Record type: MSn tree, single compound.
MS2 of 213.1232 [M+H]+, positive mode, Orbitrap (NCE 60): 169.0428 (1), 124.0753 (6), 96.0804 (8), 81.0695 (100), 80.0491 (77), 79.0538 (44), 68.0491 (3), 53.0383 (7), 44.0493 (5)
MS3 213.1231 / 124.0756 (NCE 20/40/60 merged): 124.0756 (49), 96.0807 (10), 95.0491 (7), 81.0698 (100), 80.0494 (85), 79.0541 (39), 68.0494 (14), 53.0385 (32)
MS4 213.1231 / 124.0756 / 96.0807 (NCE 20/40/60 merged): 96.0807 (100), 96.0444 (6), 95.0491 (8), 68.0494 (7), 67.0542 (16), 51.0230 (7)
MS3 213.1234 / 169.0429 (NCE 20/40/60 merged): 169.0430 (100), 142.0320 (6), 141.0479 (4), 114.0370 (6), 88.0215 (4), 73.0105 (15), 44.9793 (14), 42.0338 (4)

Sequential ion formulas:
C10H17N2O3+, minus C3H7NO2 gives C7H10NO+, minus CO gives C6H10N+
- Formula: C10H16N2O3
- Structure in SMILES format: CC(NC(=O)N1CC2CCC1C2)C(=O)O
